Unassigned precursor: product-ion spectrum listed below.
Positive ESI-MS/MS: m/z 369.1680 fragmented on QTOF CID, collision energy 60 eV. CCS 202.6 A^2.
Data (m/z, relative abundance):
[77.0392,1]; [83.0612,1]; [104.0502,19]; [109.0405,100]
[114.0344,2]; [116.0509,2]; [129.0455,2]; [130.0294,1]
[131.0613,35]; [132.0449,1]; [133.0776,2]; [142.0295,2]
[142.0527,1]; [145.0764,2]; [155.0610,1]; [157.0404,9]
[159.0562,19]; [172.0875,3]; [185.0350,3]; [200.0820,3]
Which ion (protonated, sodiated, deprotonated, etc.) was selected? [M+H]+
Anyone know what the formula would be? C18H20N6O3
Putative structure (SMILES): Cc1cc(C(=O)Nc2cccc(-n3cc(C(=O)O)nn3)c2)nn1C(C)(C)C
